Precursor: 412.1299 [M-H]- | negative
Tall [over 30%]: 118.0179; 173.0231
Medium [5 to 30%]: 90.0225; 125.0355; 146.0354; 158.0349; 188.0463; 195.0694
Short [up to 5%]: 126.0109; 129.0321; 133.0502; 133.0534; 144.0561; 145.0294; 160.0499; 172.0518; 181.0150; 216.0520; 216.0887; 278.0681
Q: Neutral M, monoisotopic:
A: 413.1367
Q: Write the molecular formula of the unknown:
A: C19H20ClN7O2
Q: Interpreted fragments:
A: 195.0694 C10H12ClN2-; 146.0354 C7H4N3O-; 125.0355 C5H5N2O2-
Q: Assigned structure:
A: Cn1nnc2cc(C(=O)NCC(=O)N3CCN(c4ccc(Cl)cc4)CC3)cnc21
Q: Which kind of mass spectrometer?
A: Bruker timsTOF Pro 2
Q: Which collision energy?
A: 40 eV
Q: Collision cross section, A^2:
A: 201.9
